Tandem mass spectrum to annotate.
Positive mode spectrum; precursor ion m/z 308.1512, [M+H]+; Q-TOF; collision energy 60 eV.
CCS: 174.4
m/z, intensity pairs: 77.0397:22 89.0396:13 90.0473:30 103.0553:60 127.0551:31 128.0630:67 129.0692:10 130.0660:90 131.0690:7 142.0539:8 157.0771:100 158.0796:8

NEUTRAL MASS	307.1433
DIAGNOSTIC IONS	77.0397 = phenyl
FORMULA	C17H17N5O
GROUPS	amide, aniline nitrogen, benzene ring, pyridine, pyrazole
NAME	N-methyl-6-({[4-(1H-pyrazol-1-yl)phenyl]methyl}amino)pyridine-2-carboxamide
SMILES	CNC(=O)c1cccc(NCc2ccc(-n3cccn3)cc2)n1
